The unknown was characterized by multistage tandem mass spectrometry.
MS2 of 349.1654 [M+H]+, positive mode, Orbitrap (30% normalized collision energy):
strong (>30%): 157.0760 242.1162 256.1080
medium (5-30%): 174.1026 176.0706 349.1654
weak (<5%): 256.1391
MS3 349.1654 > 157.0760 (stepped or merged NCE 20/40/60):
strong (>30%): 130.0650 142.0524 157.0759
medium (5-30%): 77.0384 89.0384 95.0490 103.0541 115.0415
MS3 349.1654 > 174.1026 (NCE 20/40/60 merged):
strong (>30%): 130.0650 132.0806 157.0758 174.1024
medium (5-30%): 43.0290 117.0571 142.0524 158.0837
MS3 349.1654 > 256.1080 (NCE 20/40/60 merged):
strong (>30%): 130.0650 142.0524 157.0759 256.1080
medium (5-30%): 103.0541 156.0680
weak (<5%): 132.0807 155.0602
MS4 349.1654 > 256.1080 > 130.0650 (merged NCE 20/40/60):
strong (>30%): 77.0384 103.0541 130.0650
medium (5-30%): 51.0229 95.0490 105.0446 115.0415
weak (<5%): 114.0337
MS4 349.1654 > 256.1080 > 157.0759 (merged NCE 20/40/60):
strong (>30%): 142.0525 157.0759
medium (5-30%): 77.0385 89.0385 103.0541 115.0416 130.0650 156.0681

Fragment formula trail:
C20H21N4O2+ -(C10H12N2O2)-> C10H9N2+
C20H21N4O2+ -(C10H9NO2)-> C10H12N3+
C20H21N4O2+ -(C6H7N)-> C14H14N3O2+ -(C5H6N2O2)-> C9H8N+
C20H21N4O2+ -(C6H7N)-> C14H14N3O2+ -(C4H5NO2)-> C10H9N2+
Question: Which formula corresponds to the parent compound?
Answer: C20H20N4O2
Question: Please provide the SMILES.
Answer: Cc1[nH]c2ccccc2c1C=NNC(=O)CCC(=O)Nc1ccccc1
